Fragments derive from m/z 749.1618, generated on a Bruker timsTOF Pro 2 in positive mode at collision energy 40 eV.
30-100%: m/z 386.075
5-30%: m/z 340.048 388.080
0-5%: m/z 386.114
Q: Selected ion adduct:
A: [2M+Na]+
Q: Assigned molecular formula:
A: C17H15F2N3O2S
Q: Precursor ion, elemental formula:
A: C34H30F4N6NaO4S2+
